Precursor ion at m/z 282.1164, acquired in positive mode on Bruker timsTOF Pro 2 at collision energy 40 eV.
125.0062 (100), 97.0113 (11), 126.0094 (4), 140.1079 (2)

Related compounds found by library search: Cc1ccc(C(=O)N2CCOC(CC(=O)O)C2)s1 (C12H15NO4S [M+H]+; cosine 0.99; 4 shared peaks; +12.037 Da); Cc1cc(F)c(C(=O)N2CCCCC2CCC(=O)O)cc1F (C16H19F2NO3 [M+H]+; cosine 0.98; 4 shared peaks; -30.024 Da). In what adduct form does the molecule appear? [M+H]+. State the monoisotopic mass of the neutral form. 281.1086. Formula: C14H19NO3S. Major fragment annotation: 125.0062 C6H5OS+; 97.0113 C5H5S+. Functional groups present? carboxylic acid; amide; piperidine; thiophene. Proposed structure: C(CC(=O)O)C1CCCCN1C(=O)c1cscc1C. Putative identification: 3-[1-(4-methylthiophene-3-carbonyl)piperidin-2-yl]propanoic acid.
